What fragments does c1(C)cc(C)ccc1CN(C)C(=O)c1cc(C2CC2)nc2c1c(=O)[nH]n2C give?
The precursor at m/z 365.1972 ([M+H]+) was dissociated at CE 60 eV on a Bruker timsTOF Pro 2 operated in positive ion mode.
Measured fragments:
Peak,MZ,norm. int.
1,189.0903,3
2,175.0751,14
3,119.0863,100
4,117.0706,9
5,115.0553,3
6,104.0628,8
7,103.0552,6
8,93.0708,3
9,91.0552,28
10,77.0399,5
